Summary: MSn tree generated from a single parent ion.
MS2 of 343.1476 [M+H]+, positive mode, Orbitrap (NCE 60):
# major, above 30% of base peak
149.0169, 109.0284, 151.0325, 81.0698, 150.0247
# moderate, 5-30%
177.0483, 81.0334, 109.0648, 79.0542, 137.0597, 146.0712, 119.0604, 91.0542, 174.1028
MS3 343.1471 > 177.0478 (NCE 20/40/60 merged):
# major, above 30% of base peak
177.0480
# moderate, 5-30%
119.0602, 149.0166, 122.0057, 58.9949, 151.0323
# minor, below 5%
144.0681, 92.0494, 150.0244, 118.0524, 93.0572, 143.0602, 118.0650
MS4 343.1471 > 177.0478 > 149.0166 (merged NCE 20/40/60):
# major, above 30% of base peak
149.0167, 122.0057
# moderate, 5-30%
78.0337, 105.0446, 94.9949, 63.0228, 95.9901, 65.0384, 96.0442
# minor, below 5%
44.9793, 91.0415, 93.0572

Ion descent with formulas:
C19H23N2O2S+ -(C10H14O2)-> C9H9N2S+ -(C2H4)-> C7H5N2S+
1. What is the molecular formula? C19H22N2O2S
2. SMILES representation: CCC(C)Oc1ccc(OCCSc2nc3ccccc3[nH]2)cc1
